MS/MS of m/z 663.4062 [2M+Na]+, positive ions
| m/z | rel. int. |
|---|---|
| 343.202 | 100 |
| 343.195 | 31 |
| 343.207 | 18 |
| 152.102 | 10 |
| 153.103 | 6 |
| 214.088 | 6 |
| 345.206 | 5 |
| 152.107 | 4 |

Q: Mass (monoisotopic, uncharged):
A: 320.2100
Q: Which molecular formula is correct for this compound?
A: C18H28N2O3
Q: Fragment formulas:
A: 214.088 C13H12NO2+; 153.103 C8H13N2O+; 152.107 C9H14NO+
Q: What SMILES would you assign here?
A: CCOc1cccc(CCNC(=O)N2CCCC2C(C)(C)O)c1
Q: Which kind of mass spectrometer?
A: Bruker timsTOF Pro 2
Q: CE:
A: 40 eV
